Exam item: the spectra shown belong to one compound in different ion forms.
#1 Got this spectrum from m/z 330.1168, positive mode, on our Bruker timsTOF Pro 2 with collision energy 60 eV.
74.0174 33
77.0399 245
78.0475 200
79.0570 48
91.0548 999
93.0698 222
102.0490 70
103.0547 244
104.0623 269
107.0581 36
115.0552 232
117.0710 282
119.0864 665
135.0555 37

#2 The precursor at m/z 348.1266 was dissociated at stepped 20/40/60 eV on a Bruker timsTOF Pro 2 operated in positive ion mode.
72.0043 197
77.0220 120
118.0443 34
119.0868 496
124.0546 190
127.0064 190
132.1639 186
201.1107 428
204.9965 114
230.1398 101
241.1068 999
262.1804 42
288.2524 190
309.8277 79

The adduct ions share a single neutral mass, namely 347.1201 from 330.1168 as [M+H-H2O]+; 347.1193 from 348.1266 as [M+H]+.
Formula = C18H21NO4S
Fragments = from the [M+H]+ precursor, 119.0868 C9H11+
Smiles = Cc1cc(C)c(S(=O)(=O)NCc2ccccc2CC(=O)O)c(C)c1
Name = 2-{2-[(2,4,6-trimethylbenzenesulfonamido)methyl]phenyl}acetic acid
